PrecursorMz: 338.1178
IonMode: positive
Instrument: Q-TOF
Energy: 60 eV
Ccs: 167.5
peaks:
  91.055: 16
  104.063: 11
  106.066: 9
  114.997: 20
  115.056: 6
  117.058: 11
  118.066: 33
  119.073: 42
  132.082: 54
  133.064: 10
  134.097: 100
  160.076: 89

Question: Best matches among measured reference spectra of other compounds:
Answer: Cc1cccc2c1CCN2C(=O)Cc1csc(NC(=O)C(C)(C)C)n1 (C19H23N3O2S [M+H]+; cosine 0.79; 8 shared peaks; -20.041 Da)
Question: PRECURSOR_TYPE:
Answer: [M+H]+
Question: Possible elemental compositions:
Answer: C15H19N3O4S (+2.7 ppm), C15H20ClN5S (-6.7 ppm), C12H20F5NO2S (-8.8 ppm), C15H16FN3O5 (+9.3 ppm); 69 CHNOPSFCl formulas within 10 ppm
Question: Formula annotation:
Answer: C15H19N3O4S
Question: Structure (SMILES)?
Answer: c1cc(CCC(=O)O)cc(N(C)S(=O)(=O)c2ccnn2CC)c1
